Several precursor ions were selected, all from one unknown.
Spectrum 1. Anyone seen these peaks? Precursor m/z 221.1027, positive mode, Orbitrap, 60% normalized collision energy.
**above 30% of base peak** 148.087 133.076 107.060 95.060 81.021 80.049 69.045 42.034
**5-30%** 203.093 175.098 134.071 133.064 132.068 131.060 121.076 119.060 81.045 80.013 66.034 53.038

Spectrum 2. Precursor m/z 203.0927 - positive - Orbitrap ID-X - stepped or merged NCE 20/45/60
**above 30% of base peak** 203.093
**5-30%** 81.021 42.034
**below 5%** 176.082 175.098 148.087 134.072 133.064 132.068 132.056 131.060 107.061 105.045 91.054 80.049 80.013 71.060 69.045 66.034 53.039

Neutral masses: 220.0954 from 221.1027 as [M+H]+, 220.0960 from 203.0927 as [M+H-H2O]+.
Anyone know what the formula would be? C10H12N4O2. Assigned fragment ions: from the [M+H-H2O]+ precursor, 175.098 C9H11N4+; 107.061 C6H7N2+; 80.049 C5H6N+; 69.045 C3H5N2+. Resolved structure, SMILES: Cc1cnn(-c2c(C(=O)O)c(C)nn2C)c1.
